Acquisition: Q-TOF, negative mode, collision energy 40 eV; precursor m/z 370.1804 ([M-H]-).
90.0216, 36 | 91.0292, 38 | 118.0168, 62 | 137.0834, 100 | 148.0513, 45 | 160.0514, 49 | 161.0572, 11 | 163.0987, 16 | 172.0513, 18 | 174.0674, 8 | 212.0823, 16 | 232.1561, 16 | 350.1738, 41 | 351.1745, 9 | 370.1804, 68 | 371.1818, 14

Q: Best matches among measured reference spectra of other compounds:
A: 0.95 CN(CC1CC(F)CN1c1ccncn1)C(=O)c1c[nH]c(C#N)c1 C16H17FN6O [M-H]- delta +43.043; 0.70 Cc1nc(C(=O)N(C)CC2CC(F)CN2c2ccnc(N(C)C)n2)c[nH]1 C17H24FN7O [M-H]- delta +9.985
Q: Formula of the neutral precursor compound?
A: C18H22FN7O
Q: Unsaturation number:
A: 11
Q: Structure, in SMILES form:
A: CN(CC1CC(F)CN1c1ccnc(N(C)C)n1)C(=O)c1c[nH]c(C#N)c1
